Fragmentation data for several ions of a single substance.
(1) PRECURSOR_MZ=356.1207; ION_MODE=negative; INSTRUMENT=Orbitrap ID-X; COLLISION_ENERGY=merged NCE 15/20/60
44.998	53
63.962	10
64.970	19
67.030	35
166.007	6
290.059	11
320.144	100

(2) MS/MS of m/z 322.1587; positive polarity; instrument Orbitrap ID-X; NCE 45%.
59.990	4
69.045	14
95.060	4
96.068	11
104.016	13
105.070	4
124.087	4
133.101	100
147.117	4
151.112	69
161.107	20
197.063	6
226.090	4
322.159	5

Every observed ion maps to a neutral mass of 321.1513 from 356.1207 as [M+Cl]-; 321.1514 from 322.1587 as [M+H]+.
{"formula": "C16H23N3O2S", "fragments": "from the [M+Cl]- precursor, 320.144 C16H22N3O2S-; 67.030 C3H3N2-; 64.970 HO2S-; 63.962 O2S-", "smiles": "Cc1cc(C)c(C)c(S(=O)(=O)NCCCn2ccnc2)c1C"}
